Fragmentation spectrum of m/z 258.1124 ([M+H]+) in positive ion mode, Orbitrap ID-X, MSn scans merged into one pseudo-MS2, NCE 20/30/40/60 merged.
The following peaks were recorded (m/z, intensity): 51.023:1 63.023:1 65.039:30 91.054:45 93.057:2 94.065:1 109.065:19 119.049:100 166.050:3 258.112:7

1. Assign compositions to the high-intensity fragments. 119.049 C8H7O+, 91.054 C7H7+, 65.039 C5H5+
2. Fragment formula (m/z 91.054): C7H7+
3. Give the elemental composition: C15H15NO3
4. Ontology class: Organooxygen compounds / Carbonyl compounds
5. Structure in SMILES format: Cc1ccc(C(=O)c2ccc(CC(=O)O)n2C)cc1
6. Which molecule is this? tolmetin
